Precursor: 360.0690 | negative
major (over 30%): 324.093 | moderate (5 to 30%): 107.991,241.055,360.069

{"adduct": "[M+Cl]-", "candidate_formulas": "C16H15N5OS (-0.4 ppm), C14H17FN3O3P (+1.4 ppm), C12H18ClF2N3O3 (-2.7 ppm), C12H21Cl2F4N (+2.7 ppm); 29 CHNOPSFCl formulas within 5 ppm", "formula": "C16H15N5OS", "precursor_ion": "C16H15ClN5OS-", "smiles": "O=C(CNc1nc(-c2ccccn2)nc2sccc12)NC1CC1", "instrument": "Orbitrap ID-X", "collision_energy": "stepped or merged NCE 15/20/60"}
